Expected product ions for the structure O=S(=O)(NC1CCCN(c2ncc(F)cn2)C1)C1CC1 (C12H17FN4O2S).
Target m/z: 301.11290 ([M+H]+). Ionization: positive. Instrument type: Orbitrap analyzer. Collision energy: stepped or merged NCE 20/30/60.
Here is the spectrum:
Large, > 30 %: 301.11308 [C12H18FN4O2S+] / 180.09317 [C9H11FN3+] / 152.06183 [C7H7FN3+] | Medium, 5–30 %: 126.04615 [C5H5FN3+] | Small, ≤ 5 %: 124.03063 [C5H3FN3+] / 115.03035 / 114.04623 [C4H5FN3+] / 67.05413 [C5H7+] / 62.01835 [C2H6S+] / 55.05417 [C4H7+]
